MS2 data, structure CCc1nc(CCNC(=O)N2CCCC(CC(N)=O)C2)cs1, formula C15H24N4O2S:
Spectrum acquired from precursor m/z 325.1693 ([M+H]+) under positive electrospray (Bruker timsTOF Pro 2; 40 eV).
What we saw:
81.0706  2
85.0111  5
124.0770  5
125.0304  3
126.0922  56
140.0537  99
143.1188  17
169.0979  4
183.0595  100
CCS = 175.9
